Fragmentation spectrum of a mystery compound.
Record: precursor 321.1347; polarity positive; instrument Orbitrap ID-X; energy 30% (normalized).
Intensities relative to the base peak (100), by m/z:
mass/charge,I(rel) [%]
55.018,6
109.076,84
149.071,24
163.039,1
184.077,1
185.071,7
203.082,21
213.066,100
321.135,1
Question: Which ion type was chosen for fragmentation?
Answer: [M+H]+
Question: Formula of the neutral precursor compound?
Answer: C18H16N4O2
Question: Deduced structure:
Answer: Cc1cccnc1NC(=O)Cn1cnc(-c2ccccc2)cc1=O
